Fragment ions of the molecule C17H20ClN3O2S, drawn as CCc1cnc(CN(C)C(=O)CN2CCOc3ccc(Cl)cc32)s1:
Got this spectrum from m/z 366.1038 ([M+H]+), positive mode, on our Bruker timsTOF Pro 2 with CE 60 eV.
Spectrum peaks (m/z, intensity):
**intense (> 30 %)** 182.037,154.006
**moderate (5–30 %)** 126.995,99.000,146.061,141.011,126.038
**faint (≤ 5 %)** 99.027,111.000,167.014,126.012,91.055,118.065
